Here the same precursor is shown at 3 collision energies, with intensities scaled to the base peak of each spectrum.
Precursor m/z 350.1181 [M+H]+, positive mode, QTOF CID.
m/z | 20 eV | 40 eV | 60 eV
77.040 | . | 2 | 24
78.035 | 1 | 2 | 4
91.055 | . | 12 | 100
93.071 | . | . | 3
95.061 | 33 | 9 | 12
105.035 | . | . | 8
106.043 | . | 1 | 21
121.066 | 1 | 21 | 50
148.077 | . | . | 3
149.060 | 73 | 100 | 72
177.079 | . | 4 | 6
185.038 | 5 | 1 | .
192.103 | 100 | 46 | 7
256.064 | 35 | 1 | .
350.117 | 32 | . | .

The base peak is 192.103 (C11H14NO2+) when the collision energy is low and 91.055 (C7H7+) when it is high.
FORMULA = C16H19N3O4S
SMILES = COc1cc(C(=O)NCCS(=O)(=O)Nc2ccccn2)ccc1C
